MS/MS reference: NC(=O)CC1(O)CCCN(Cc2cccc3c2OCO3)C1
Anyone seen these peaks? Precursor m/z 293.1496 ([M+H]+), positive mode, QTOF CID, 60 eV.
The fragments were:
strong (>30%): 77.039 [C6H5+] 79.055 [C6H7+] 105.034 [C7H5O+] 135.044 [C8H7O2+]
medium (5-30%): 126.053 [C6H8NO2+] 168.062
weak (<5%): 72.081 [C4H10N+] 140.069 [C7H10NO2+]
Ion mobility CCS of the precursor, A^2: 163.0
